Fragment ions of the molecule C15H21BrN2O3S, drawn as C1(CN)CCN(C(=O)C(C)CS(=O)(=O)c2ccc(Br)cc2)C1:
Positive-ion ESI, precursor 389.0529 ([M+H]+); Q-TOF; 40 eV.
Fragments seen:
strong (>30%): 202.9169
medium (5-30%): 84.0823 101.1087 169.1330 174.9214 389.0531
weak (<5%): 82.0662
